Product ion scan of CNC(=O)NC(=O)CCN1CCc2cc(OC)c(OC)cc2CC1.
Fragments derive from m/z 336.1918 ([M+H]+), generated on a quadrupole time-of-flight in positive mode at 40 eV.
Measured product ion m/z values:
72.045	34	C3H6NO+
160.089	63	C9H10N3+
176.083	48
177.091	78	C11H13O2+
189.115	69	C12H15NO+
190.087	21	C11H12NO2+
191.107	97	C12H15O2+
205.110	58	C12H15NO2+
208.134	24	C12H18NO2+
220.134	999	C13H18NO2+
Ion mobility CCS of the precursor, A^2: 183.8
